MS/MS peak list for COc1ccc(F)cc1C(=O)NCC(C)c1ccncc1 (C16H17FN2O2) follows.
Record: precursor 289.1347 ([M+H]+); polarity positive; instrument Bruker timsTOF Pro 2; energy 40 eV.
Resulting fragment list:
120.0811   1000 [C8H10N+]
153.0349   77 [C8H6FO2+]
Ion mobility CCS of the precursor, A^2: 168.2
